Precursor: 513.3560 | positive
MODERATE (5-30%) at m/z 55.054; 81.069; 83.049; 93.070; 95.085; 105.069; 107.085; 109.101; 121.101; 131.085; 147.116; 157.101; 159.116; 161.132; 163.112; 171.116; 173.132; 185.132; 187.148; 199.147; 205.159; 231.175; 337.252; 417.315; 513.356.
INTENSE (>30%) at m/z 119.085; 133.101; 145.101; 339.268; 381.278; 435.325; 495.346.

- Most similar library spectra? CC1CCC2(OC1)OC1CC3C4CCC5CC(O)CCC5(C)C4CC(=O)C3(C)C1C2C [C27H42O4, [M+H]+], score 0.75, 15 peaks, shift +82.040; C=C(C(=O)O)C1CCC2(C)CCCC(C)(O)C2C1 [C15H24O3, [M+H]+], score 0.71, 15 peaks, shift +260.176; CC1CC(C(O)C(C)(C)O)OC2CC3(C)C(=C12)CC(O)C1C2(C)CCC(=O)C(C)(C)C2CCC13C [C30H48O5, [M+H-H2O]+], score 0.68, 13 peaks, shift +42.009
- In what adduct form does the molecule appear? [M+H-H2O]+
- What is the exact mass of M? 530.3607
- Possible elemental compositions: C25H47FN6O5 (+0.2 ppm), C32H50O6 (-2.7 ppm), C33H48F2O3 (+4.0 ppm); 56 CHNOPSFCl formulas within 5 ppm
- MolecularFormula: C32H50O6
- What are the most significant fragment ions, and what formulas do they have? 495.346 C32H47O4+; 435.325 C30H43O2+; 381.278 C26H37O2+; 339.268 C24H35O+; 119.085 C9H11+
- Classify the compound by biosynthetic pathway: Terpenoids / Triterpenoids
- Name: Alisol F 24-acetate
- SMILES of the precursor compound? CC(=O)OC(C1CC(C)C2=C3CC(O)C4C5(C)CCC(=O)C(C)(C)C5CCC4(C)C3(C)CC2O1)C(C)(C)O
- MS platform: Orbitrap ID-X, MSn scans merged into one pseudo-MS2
- Collision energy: NCE 15/20/40/60 merged
